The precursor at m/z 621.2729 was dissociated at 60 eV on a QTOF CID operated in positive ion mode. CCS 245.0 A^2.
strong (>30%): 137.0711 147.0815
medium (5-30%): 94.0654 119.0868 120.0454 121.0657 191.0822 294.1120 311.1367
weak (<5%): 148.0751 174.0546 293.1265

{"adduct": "[2M+H]+", "formula": "C18H18N2O3", "fragments": "294.1120 C18H16NO3+; 191.0822 C10H11N2O2+; 147.0815 C10H11O+; 137.0711 C7H9N2O+; 121.0657 C8H9O+; 120.0454 C7H6NO+; 119.0868 C9H11+; 94.0654 C6H8N+", "groups": "amide; benzene ring", "smiles": "Cc1ccc2c(c1)CCC(C(=O)Nc1ccc(C(N)=O)cc1)O2"}
